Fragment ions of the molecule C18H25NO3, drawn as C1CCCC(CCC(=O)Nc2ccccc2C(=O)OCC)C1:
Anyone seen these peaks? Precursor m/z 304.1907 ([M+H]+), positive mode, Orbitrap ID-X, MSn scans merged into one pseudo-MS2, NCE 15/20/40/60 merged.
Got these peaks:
65.038	41
79.054	12
92.049	47
93.070	12
120.044	100
121.101	16
166.086	43
258.149	74
